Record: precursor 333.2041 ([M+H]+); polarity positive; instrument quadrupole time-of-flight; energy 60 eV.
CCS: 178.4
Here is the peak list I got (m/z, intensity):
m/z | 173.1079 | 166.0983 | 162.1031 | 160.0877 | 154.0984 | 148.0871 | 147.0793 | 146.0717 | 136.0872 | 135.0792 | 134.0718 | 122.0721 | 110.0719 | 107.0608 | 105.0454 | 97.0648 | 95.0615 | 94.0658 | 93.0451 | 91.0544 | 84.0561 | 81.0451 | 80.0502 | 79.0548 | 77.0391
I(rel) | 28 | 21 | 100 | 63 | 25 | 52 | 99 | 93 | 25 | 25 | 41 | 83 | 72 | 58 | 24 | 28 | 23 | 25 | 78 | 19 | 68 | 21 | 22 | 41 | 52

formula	C16H24N6O2
smiles	COCc1nc(C)cc(NCC2CC(c3nncn3C)CC2O)n1
